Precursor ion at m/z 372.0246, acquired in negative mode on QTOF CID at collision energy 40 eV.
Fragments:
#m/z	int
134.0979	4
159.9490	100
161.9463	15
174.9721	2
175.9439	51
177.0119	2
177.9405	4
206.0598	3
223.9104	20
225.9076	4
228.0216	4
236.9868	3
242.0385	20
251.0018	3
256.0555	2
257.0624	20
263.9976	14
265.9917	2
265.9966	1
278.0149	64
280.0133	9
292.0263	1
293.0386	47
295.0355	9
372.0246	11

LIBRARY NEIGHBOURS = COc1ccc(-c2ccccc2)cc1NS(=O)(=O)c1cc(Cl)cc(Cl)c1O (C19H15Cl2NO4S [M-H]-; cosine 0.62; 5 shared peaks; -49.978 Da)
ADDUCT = [M-H]-
CANDIDATE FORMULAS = C15H11F3NO5P (-2.2 ppm), C16H17Cl2NO3S (+3.4 ppm), C14H10ClF6NO2 (+3.9 ppm), C14H16Cl2F3NOS (+9.9 ppm); 167 CHNOPSFCl formulas within 10 ppm
FORMULA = C16H17Cl2NO3S
SMILES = COc1c(S(=O)(=O)Nc2ccccc2C(C)C)ccc(Cl)c1Cl
